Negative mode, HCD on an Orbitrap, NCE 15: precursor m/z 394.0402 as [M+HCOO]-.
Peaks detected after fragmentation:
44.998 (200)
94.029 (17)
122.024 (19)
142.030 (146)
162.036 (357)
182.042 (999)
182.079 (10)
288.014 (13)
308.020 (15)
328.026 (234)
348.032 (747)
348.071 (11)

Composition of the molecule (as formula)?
C14H14F3NO2S2
Which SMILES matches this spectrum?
OC(CNC(=O)CCC(F)(F)F)c1ccc(-c2ccsc2)s1
